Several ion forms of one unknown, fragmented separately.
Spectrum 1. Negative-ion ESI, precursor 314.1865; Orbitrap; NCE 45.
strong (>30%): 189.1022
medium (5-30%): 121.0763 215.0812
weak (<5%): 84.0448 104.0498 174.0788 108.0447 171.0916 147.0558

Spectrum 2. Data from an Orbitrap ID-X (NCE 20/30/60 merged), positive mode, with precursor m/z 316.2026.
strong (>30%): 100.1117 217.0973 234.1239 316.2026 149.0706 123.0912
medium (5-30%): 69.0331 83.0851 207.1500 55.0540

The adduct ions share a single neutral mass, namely 315.1938 from 314.1865 as [M-H]-, 315.1953 from 316.2026 as [M+H]+.
Suggest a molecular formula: C18H25N3O2
Q: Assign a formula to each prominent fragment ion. from the [M-H]- precursor, 215.0812 C12H11N2O2-; 189.1022 C11H13N2O-; 121.0763 C7H9N2-; 104.0498 C7H6N-; 84.0448 C4H6NO-
Q: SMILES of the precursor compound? C1CCC(NC(=O)Nc2ccc(C)c(NC(=O)C3CC3)c2)CC1
